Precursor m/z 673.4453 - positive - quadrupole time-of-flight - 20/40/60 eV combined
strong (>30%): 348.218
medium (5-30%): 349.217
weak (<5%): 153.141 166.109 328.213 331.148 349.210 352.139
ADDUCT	[2M+Na]+
FORMULA	C16H28FN5O
SMILES	CC(C)N(C)C(=O)N(C)CC1CC(F)CN1Cc1ccnn1C
